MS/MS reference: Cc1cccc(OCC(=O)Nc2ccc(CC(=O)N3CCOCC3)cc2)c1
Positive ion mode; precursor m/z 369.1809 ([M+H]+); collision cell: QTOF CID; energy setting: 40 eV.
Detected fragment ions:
118.066 100
121.065 54
88.076 49
148.077 41
91.055 40
146.061 40
254.119 39
119.073 33
106.066 33
233.129 24
93.070 12
105.070 8
86.060 6
226.124 5
77.039 4
107.050 4
